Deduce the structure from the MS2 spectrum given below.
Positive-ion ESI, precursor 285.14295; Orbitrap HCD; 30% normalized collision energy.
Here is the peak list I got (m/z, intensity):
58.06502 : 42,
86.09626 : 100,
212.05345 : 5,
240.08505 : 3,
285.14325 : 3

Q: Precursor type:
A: [M+H]+
Q: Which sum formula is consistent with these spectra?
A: C17H20N2S
Q: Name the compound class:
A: Phenothiazines
Q: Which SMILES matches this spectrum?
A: CN(C)CCCN1c2ccccc2Sc2ccccc21
Q: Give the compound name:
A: promazine
